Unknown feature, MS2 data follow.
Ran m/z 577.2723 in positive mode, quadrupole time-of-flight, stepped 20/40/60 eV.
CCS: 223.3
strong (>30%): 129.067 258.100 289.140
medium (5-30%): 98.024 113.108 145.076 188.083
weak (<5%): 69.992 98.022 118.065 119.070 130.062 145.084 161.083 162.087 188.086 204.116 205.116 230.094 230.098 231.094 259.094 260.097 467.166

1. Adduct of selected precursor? [2M+H]+
2. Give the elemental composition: C13H16N6O2
3. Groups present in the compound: amide; urea; benzene ring
4. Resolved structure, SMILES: CNC(=O)NC(=O)CCn1nnc(-c2ccccc2C)n1
